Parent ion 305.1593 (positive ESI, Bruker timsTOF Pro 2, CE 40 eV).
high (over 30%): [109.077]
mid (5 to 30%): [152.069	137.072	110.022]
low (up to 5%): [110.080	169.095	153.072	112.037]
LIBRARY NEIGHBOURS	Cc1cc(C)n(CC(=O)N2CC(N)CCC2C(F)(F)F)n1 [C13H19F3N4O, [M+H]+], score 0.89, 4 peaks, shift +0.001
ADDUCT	[M+H]+
FORMULA	C13H19F3N4O
FRAGMENTS	152.069 C6H9F3N+; 137.072 C7H9N2O+; 110.022 C3H3F3N+
NAME	2-(3,5-dimethyl-1H-pyrazol-4-yl)-N-[1-(2,2,2-trifluoroethyl)pyrrolidin-3-yl]acetamide
SMILES	Cc1n[nH]c(C)c1CC(=O)NC1CCN(CC(F)(F)F)C1
